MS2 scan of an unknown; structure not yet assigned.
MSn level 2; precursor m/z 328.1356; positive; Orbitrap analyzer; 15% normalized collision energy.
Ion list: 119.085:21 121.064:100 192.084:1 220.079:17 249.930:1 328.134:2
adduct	[M+H]+
neutral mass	327.1293
formula	C19H21NO2S
rdbe	10
smiles	CCc1ccc(C2SCC(=O)N2Cc2ccc(OC)cc2)cc1
name	2-(4-ethylphenyl)-3-(4-methoxybenzyl)-1,3-thiazolidin-4-one
